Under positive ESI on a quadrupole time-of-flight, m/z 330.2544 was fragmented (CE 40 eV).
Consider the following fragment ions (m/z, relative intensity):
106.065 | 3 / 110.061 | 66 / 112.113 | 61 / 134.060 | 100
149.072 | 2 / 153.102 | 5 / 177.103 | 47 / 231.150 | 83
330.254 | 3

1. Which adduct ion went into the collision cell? [M+H]+
2. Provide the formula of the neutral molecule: C20H31N3O
3. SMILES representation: NC(=O)c1cccc(CN2CCCC(CN3CCCCCC3)C2)c1
4. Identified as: 3-({3-[(azepan-1-yl)methyl]piperidin-1-yl}methyl)benzamide
